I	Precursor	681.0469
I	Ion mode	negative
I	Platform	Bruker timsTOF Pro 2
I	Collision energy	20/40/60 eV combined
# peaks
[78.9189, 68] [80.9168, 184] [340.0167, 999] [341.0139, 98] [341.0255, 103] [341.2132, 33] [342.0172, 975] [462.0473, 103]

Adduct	[2M-H]-
Formula	C14H16BrNO4
Diagnostic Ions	78.9189 = bromide
Groups	carboxylic acid, amide, methoxy, benzene ring, piperidine, aryl bromide
Smiles	O=C(c1cc(OC)ccc1Br)N1CCCCC1C(=O)O
